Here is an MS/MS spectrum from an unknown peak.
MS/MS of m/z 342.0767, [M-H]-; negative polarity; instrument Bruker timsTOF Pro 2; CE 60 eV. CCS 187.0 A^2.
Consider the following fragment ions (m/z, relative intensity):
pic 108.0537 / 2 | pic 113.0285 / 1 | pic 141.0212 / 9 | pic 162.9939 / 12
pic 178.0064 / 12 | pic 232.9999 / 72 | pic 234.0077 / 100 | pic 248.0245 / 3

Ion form [M-H]-; neutral M computed as 342.0767 + 1.0073 = 343.0840.
At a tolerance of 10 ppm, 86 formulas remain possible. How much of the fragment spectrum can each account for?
C13H17N3O6S +0.5 ppm, 100%
C16H14ClN5O2 +1.1 ppm, 100%
C15H14N5O3P +1.6 ppm, 100%
On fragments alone C16H14ClN5O2 and C13H17N3O6S are a draw. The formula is C16H14ClN5O2 (+1.1 ppm, RDBE 12).
Fragment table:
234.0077 C10H5ClN3O2-, loss of C6H8N2
232.9999 C10H4ClN3O2-, loss of C6H9N2
178.0064 C9H5ClNO-, loss of C7H8N4O
Result: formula C16H14ClN5O2, SMILES COc1ccc(Cl)cc1-c1cc(NC(=O)c2ccnc(C)n2)[nH]n1
